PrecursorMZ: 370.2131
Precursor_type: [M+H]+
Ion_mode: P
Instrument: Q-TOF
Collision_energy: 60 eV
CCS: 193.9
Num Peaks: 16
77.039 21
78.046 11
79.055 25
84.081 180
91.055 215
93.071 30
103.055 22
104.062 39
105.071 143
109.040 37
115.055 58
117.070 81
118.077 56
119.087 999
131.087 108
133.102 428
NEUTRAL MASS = 369.2052
DIAGNOSTIC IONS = 91.055 = benzyl/tropylium; 84.081 = tetrahydropyridinium (piperidine type)
FORMULA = C21H27N3O3
RDBE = 10
SMILES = Cc1cc(C)cc(CCC(=O)N2CCC(n3ncc(C(=O)O)c3C)CC2)c1
NAME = 1-{1-[3-(3,5-dimethylphenyl)propanoyl]piperidin-4-yl}-5-methyl-1H-pyrazole-4-carboxylic acid
